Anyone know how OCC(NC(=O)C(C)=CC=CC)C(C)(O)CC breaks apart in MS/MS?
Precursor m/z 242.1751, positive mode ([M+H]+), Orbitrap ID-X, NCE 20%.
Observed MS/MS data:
Dominant (30-100%) | 109.0644, 224.1645
Intermediate (5-30%) | 81.0695, 98.0961, 126.0910, 206.1538
Minor (0-5%) | 116.1067, 194.1538, 207.1379
